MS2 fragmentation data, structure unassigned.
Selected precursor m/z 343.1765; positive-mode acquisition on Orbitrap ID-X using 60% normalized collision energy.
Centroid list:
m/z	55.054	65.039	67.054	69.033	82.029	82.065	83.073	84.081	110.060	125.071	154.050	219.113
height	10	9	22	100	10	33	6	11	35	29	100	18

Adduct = [M+H]+
Formula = C18H22N4O3
Smiles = Cc1cc(C)nc(OC2CCCN(C(=O)c3cc(C4CC4)on3)C2)n1
